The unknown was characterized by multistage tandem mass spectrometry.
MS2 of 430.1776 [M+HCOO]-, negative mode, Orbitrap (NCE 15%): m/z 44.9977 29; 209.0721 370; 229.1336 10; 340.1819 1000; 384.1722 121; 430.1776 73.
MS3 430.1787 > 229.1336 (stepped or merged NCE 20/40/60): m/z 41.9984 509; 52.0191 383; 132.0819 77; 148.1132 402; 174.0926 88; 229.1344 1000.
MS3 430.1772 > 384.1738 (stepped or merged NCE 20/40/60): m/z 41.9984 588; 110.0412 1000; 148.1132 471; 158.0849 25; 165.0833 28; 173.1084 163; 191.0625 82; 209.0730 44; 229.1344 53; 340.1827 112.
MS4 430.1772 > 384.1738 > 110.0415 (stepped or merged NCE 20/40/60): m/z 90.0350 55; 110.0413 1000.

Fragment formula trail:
C22H25FN3O5- -(C8H8FNO4)-> C14H17N2O-
C22H25FN3O5- -(CH2O2)-> C21H23FN3O3- -(C15H18N2O3)-> C6H5FN-
{"formula": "C21H24FN3O3", "smiles": "CC(C)(C)c1ccc(NC(=O)NCC2CN(c3ccc(F)cc3)C(=O)O2)cc1"}
